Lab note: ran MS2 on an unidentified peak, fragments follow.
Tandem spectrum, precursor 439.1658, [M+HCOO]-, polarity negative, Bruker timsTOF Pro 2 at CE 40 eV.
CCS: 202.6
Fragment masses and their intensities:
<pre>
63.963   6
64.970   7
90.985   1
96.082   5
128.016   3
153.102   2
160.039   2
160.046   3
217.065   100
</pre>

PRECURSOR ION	C19H27N4O6S-
FORMULA	C18H26N4O4S
SMILES	CNC(=O)C1CCS(=O)(=O)C12CN(C(=O)NCC(C)(C)c1ccncc1)C2
